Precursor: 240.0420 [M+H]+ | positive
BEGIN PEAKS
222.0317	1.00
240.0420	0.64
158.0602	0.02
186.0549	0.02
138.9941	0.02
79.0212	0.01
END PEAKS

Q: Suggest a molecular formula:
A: C11H10ClNO3
Q: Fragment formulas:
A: 222.0317 C11H9ClNO2+
Q: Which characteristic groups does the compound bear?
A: carboxylic acid, lactam, benzene ring, aryl chloride
Q: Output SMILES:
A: O=C(O)c1ccc(Cl)c(N2CCCC2=O)c1
Q: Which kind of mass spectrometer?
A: Orbitrap ID-X
Q: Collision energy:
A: NCE 20
